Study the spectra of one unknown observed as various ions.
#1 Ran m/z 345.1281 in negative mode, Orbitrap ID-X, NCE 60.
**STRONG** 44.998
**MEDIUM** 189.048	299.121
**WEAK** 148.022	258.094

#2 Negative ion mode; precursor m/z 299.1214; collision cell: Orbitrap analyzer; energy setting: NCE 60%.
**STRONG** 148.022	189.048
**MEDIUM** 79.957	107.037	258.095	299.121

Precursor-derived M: 300.1299 from 345.1281 as [M+HCOO]-, 300.1287 from 299.1214 as [M-H]-.
1. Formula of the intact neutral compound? C17H20N2OS
2. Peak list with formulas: from the [M+HCOO]- precursor, 299.121 C17H19N2OS-; 189.048 C10H9N2S-
3. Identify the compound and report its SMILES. Cc1nc(-c2cccc(NC(=O)C3CCCCC3)c2)cs1
4. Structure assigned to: N-[3-(2-methyl-1,3-thiazol-4-yl)phenyl]cyclohexanecarboxamide
